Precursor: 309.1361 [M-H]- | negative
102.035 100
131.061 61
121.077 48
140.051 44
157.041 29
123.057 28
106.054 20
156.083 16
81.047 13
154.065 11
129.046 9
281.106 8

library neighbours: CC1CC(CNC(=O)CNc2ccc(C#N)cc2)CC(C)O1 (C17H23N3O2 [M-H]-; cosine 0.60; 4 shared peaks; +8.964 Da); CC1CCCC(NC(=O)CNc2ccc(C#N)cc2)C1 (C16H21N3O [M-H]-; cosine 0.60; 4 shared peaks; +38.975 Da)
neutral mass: 310.1430
candidate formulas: C17H18N4O2 (+1.3 ppm), C14H19FN4O3 (-2.4 ppm), C17H23FO2S (+10.0 ppm); 33 CHNOPSFCl formulas within 10 ppm
formula: C17H18N4O2
rdbe: 11
smiles: Cn1nccc1C1OCCC1C(=O)NCc1cccc(C#N)c1
instrument: Bruker timsTOF Pro 2
collision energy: 40 eV
ccs: 176.4
